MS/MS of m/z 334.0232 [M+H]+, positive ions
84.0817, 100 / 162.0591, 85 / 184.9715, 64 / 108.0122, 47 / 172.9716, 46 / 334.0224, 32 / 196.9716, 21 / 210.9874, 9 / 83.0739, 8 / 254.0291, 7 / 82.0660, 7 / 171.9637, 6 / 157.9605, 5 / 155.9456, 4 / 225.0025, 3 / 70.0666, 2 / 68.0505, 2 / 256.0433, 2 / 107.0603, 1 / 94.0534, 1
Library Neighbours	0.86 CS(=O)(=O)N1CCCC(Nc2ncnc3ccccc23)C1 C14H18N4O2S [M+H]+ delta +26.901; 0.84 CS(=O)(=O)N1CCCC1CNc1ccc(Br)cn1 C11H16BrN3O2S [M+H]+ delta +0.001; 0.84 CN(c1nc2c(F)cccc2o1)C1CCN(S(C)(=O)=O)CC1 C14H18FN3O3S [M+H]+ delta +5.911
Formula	C11H16BrN3O2S
Groups	sulfonamide, pyridine, pyrrolidine, aryl bromide
Smiles	CS(=O)(=O)N1CCCC1CNc1ncccc1Br
Instrument	Bruker timsTOF Pro 2
Collision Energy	40 eV
